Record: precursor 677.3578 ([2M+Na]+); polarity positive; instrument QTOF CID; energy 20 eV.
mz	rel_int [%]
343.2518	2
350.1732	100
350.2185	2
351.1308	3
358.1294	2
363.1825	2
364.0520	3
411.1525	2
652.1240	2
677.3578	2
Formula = C20H25NO3
Fragments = 350.1732 C20H25NNaO3+
